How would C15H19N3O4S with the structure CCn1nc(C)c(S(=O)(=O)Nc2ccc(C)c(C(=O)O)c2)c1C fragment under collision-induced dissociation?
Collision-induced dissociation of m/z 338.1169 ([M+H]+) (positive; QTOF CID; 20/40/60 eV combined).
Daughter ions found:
strong (>30%): 338.117 320.107 187.054 124.100 109.077
medium (5-30%): 259.122 237.140 104.050
CCS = 171.6
